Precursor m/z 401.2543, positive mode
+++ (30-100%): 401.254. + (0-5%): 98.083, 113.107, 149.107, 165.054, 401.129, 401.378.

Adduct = [M+H]+
Candidate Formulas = C22H40O2S2 (+0.1 ppm), C18H37FO8 (-0.6 ppm), C22H32N4O3 (-1.0 ppm), C15H32N10OS (-2.8 ppm), C15H37FN6OS2 (+4.0 ppm); 26 CHNOPSFCl formulas within 5 ppm
Formula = C22H32N4O3
Rdbe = 9
Smiles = CN1CCN(CC#CCOC2CCN(C(=O)c3noc4c3CCCC4)CC2)CC1
Instrument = Orbitrap ID-X
Collision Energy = 20% (normalized)
